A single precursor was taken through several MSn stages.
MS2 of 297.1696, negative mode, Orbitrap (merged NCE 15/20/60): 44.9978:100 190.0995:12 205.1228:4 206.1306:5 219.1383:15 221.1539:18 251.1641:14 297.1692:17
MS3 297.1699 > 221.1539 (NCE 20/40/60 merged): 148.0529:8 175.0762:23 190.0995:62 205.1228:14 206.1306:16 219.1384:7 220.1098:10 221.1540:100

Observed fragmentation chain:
C16H25O5- -(C2H4O3)-> C14H21O2-
Precursor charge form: [M+HCOO]-. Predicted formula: C15H24O3. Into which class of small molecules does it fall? Organooxygen compounds / Carbonyl compounds. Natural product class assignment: Terpenoids > Sesquiterpenoids > Drimane sesquiterpenoids. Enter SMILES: CC1(C)CCCC2(C)C1C(=O)C=C(C)C2(O)CO. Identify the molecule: 9alpha,11-Dihydroxydrim-7-en-6-one. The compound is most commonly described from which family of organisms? Trichocomaceae.
